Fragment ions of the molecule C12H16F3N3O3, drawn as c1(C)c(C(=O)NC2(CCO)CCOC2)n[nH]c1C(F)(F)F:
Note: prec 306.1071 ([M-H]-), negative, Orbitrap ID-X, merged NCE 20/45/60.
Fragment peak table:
msms:
  41.9981: 6  # CNO-
  65.0140: 4
  68.9953: 11  # CF3-
  75.9999: 8
  79.0297: 54  # C4H3N2-
  89.0139: 3  # C5HN2-
  109.0202: 8  # C5H2FN2-
  129.0265: 32  # C5H3F2N2-
  144.0324: 3
  149.0328: 84  # C5H4F3N2-
  192.0382: 3  # C9H4F2N3-
  286.1010: 2  # C12H14F2N3O3-
  306.1070: 100  # C12H15F3N3O3-
